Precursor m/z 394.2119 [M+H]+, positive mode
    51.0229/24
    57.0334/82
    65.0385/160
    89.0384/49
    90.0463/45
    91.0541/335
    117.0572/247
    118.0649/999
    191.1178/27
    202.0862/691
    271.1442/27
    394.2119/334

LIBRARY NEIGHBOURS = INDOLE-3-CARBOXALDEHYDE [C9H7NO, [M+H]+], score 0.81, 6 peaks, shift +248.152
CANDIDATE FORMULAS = C13H25F2N9O3 (-0.6 ppm), C17H28N7O2P (+1.1 ppm), C23H27N3O3 (-1.6 ppm); 31 CHNOPSFCl formulas within 5 ppm
FORMULA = C23H27N3O3
DIAGNOSTIC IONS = 91.0541 = benzyl/tropylium
SMILES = CCC(=O)N1CCc2c(C(=O)N3CCN(c4ccccc4OC)CC3)cccc21
NAME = 1-{4-[4-(2-METHOXYPHENYL)PIPERAZINE-1-CARBONYL]-2,3-DIHYDRO-1H-INDOL-1-YL}PROPAN-1-ONE
INSTRUMENT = Orbitrap ID-X, MSn scans merged into one pseudo-MS2
COLLISION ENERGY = NCE 20/30/40/60 merged
